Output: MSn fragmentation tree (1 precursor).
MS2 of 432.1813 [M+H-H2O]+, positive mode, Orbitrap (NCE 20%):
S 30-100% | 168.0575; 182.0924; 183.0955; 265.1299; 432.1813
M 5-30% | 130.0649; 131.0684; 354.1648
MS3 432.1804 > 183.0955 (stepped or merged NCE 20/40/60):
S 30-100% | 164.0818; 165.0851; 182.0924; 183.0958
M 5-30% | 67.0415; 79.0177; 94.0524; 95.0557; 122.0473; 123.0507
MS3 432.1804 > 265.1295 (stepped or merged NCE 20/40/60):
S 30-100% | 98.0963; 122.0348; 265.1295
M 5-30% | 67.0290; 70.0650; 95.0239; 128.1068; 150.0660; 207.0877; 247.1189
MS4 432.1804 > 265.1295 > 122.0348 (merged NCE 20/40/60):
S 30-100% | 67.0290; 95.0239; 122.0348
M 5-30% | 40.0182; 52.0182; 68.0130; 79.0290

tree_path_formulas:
C21H27ClN5O3+ -(C9H10ClN)-> C12H17N4O3+ -(C7H13NO2)-> C5H4N3O+
1. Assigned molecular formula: C21H28ClN5O4
2. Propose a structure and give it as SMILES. CC1CN(C(=O)Cn2cc(NC(=O)NCC(C)(O)c3cccc(Cl)c3)cn2)CC(C)O1
